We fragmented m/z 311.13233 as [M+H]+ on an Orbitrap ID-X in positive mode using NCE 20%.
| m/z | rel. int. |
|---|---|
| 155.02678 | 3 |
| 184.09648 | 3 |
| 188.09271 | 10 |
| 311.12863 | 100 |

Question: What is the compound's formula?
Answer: C17H18N4S
Question: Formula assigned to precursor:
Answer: C17H19N4S+
Question: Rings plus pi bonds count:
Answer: 11
